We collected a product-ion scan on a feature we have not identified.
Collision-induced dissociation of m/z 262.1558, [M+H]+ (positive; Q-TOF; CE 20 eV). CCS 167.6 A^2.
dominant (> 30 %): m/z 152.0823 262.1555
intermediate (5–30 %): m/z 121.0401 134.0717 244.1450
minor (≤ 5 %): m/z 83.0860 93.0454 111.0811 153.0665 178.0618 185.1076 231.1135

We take [M+H]+, so the intact neutral weighs 262.1558 - 1.0073 = 261.1485 Da.
10 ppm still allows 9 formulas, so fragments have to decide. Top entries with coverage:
C14H19N3O2 +3.1 ppm, 100%
C12H24NO3P -3.3 ppm, 100%
C13H24ClNO2 -4.0 ppm, 100%
Tie-break: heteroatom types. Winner C14H19N3O2 (+3.1 ppm, RDBE 7); runner-up C12H24NO3P needs more element kinds.
Assigned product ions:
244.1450 C14H18N3O+, loss of water (H2O)
152.0823 C7H10N3O+, loss of C7H10O
134.0717 C7H8N3+, loss of C7H12O2
121.0401 C6H5N2O+, loss of C8H15NO
111.0811 C7H11O+, loss of C7H9N3O
Annotated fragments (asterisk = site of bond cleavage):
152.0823 *Nc1cccc(C(=O)NC)n1
111.0811 *C(=O)C1CC1CCC
Answer: N-methyl-6-[(1R,2R)-2-propylcyclopropaneamido]pyridine-2-carboxamide; C14H19N3O2; CCCC1CC1C(=O)Nc1cccc(C(=O)NC)n1
